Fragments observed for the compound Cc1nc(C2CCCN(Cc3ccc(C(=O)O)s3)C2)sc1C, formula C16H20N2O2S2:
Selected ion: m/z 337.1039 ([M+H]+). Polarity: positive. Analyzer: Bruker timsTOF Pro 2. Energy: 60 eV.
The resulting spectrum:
85.011 21
97.011 50
113.006 100
126.038 8
127.045 5
140.053 18
141.001 92
168.085 13
CCS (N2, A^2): 177.2
